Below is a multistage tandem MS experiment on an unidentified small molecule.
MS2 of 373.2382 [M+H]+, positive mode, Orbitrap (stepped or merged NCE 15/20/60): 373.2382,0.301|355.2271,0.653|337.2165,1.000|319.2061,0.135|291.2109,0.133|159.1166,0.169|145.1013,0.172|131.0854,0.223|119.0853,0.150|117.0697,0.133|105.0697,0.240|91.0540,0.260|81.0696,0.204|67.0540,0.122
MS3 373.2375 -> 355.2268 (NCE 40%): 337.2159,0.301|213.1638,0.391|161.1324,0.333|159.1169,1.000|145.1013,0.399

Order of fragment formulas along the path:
C23H33O4+ -(H2O)-> C23H31O3+
Which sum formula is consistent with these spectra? C23H32O4. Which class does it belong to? Steroids and steroid derivatives / Steroid lactones. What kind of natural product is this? Terpenoids / Steroids. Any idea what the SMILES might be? CC12CCC(O)CC1=CCC1C2CCC2(C)C(C3=CC(=O)OC3)CCC12O. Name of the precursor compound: Xysmalogenin. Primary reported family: Apocynaceae.
